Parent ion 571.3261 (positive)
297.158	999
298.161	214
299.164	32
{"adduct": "[2M+Na]+", "formula": "C16H22N2O2", "fragments": "297.158 C16H22N2NaO2+", "instrument": "Bruker timsTOF Pro 2", "collision_energy": "60 eV", "ccs": "241.5"}
